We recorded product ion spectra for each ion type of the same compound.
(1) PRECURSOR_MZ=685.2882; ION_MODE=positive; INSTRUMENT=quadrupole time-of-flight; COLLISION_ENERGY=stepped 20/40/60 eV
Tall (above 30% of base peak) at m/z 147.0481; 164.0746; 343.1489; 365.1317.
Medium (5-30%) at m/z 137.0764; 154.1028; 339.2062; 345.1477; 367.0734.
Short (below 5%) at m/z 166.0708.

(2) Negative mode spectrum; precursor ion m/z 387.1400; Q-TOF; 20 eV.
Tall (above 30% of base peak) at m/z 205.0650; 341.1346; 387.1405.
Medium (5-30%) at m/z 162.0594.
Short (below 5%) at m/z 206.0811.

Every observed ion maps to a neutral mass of 342.1405 from 685.2882 as [2M+H]+; 342.1418 from 387.1400 as [M+HCOO]-.
Give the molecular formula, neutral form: C16H23FN2O3S
Identify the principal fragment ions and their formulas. from the [M+HCOO]- precursor, 341.1346 C16H22FN2O3S-, 205.0650 C7H13N2O3S-, 162.0594 C6H12NO2S-
Predicted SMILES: O=S1(=O)CCC(CNC(=O)NCCc2ccc(F)cc2C)CC1
